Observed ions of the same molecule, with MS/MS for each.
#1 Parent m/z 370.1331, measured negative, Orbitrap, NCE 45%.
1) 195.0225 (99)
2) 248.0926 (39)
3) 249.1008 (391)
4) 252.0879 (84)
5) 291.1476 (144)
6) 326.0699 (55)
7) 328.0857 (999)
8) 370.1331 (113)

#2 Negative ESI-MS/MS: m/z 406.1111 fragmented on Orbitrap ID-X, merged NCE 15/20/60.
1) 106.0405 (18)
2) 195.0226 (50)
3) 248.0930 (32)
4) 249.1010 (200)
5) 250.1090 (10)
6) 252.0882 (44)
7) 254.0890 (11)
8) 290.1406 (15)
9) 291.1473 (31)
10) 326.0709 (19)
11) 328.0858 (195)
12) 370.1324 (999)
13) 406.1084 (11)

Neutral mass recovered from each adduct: 371.1404 from 370.1331 as [M-H]-, 371.1417 from 406.1111 as [M+Cl]-.
Q: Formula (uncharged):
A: C18H21N5O2S
Q: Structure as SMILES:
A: Cc1ncc(-c2ccnc(Nc3ccc(S(C)(=O)=O)cc3)n2)n1C(C)C
